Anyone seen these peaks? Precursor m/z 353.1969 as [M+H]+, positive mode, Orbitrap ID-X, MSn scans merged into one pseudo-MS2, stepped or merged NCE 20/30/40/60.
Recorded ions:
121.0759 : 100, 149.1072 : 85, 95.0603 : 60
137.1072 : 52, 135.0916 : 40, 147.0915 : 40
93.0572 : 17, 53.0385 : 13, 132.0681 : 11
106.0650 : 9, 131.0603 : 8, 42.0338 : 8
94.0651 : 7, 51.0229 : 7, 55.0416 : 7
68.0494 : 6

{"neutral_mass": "352.1899", "formula": "C20H24N4O2", "rdbe": "11", "smiles": "Cn1nc2c(c1CNC(=O)c1cccc(C(=O)NC3CC3)c1)CCCC2"}
